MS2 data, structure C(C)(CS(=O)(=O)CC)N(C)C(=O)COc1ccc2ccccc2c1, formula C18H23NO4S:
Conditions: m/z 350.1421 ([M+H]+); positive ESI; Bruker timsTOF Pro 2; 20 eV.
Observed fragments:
strong (>30%): 350.143 [C18H24NO4S+] 178.090 [C7H16NO2S+]
medium (5-30%): 256.134 [C16H18NO2+] 206.085 [C8H16NO3S+] 166.090 [C6H16NO2S+] 157.066 [C11H9O+]
weak (<5%): 185.060 [C12H9O2+] 164.075 [C6H14NO2S+]
CCS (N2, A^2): 184.4
